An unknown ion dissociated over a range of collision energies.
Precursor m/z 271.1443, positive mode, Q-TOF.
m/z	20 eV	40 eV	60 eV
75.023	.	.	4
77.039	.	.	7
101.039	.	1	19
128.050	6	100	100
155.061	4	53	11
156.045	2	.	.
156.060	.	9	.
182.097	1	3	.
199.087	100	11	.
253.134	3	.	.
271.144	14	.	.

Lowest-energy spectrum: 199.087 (C12H11N2O+) on top. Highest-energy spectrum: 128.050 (C9H6N+) on top.
Question: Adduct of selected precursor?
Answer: [M+H]+
Question: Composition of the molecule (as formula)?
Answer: C16H18N2O2
Question: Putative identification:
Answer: 1-(3,3-dimethylmorpholine-4-carbonyl)isoquinoline
Question: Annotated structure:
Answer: c12ccccc1c(C(=O)N1CCOCC1(C)C)ncc2
